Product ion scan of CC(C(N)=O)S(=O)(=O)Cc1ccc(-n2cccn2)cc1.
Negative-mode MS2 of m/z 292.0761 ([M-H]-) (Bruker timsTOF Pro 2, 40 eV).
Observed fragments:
MAJOR (> 30 %) at m/z 116.990 [C3H3NO2S-]	135.000.
MODERATE (5–30 %) at m/z 63.964 [O2S-]	132.084	134.996	157.076 [C10H9N2-]	143.060 [C9H7N2-].
